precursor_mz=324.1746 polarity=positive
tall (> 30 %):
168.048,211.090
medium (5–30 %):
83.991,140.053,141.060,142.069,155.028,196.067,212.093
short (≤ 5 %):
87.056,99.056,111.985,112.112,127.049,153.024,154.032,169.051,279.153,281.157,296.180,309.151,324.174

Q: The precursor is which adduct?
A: [M+H]+
Q: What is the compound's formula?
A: C16H25N3O2S
Q: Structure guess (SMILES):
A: CC(C)(C)c1ncc(C(=O)N2CCNC(=O)C2CC(C)C)s1
Q: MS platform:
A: Bruker timsTOF Pro 2
Q: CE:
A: 40 eV
Q: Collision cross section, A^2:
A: 182.0
